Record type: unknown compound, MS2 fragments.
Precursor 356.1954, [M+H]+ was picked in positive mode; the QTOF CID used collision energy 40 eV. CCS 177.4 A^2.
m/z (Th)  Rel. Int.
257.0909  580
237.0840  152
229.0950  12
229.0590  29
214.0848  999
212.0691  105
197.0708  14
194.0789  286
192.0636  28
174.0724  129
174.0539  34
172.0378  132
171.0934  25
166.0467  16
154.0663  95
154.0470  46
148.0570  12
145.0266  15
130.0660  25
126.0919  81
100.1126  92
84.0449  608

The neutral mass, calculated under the [M+H]+ assumption, is 356.1954 - 1.0073 = 355.1881 Da.
The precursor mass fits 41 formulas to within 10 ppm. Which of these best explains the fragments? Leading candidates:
C13H30N3O6P +2.5 ppm, 88%
C18H24F3N3O +2.7 ppm, 91%
C16H21N9O +3.4 ppm, 89%
C12H26FN5O6 +4.0 ppm, 91%
No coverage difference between C18H24F3N3O and C12H26FN5O6 was observed; formula = C18H24F3N3O (+2.7 ppm, RDBE 7).
The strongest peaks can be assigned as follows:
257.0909 C12H12F3N2O+, loss of C6H13N
237.0840 C12H11F2N2O+, loss of C6H14FN
214.0848 C11H11F3N+, loss of C7H14N2O
172.0378 C8H5F3N+, loss of C10H20N2O
84.0449 C4H6NO+, loss of C14H19F3N2
The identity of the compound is CC(C)N(C(=O)NC1CCN(c2ccccc2C(F)(F)F)C1)C1CC1, formula C18H24F3N3O.
